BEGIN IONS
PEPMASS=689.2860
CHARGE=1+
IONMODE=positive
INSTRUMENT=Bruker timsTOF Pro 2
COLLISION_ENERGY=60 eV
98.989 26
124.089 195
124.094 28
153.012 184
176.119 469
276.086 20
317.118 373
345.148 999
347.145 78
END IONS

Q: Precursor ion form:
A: [2M+H]+
Q: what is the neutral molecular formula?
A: C18H21ClN4O
Q: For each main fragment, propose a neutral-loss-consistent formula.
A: 345.148 C18H22ClN4O+, 176.119 C10H14N3+, 124.089 C6H10N3+
Q: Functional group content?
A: amide, benzene ring, aryl chloride
Q: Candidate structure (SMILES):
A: Cc1ccc(C(=O)NC2(c3nnc4n3CCCC4)CCC2)c(Cl)c1
